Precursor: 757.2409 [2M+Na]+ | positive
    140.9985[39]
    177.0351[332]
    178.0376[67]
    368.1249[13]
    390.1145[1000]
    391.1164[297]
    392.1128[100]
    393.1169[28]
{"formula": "C18H22FNO4S", "smiles": "O=C(c1oc2ccc(F)cc2c1C)N(CC(C)C)C1CCS(=O)(=O)C1", "instrument": "Bruker timsTOF Pro 2", "collision_energy": "60 eV", "ccs": "265.7"}
